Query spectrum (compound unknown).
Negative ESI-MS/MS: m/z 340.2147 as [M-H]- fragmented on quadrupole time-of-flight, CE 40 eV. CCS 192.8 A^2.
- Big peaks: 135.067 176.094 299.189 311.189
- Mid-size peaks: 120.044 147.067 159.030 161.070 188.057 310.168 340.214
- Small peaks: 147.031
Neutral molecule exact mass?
341.2216
What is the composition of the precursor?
C19H26N5O-
Assigned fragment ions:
311.189 C18H23N4O-; 299.189 C17H23N4O-; 176.094 C8H10N5-
What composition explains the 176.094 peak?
C8H10N5-
The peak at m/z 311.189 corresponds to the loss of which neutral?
CH3N
Q: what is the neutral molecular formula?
C19H27N5O
Total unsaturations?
9
Substructure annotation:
amide; pyrazole
Annotation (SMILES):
C1CC(C(=O)Nc2cn(C)nc2-c2cnn(C)c2)CC2CCCCC12
